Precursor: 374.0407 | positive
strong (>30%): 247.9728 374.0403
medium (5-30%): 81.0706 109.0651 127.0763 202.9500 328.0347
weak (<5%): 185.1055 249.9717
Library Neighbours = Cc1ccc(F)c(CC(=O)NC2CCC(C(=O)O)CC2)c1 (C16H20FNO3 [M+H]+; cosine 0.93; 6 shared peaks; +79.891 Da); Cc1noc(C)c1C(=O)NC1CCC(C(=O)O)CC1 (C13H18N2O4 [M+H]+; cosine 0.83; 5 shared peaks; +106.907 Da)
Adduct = [M+H]+
Neutral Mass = 373.0325
Formula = C15H17BrFNO4
Fragments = 328.0347 C14H16BrFNO2+, 247.9728 C8H8BrFNO2+, 202.9500 C7H5BrFO+, 185.1055 C9H15NO3+, 127.0763 C7H11O2+, 109.0651 C7H9O+, 81.0706 C6H9+
Neutral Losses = CH2O2 (formic acid (or H2O + CO)) to 328.0347
Groups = carboxylic acid, amide, benzene ring, aryl fluoride, aryl bromide
Smiles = O=C(COc1ccc(Br)cc1F)NC1CCC(C(=O)O)CC1
Name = 4-[2-(4-bromo-2-fluorophenoxy)acetamido]cyclohexane-1-carboxylic acid
Instrument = Bruker timsTOF Pro 2
Collision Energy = 20 eV
Ccs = 185.2
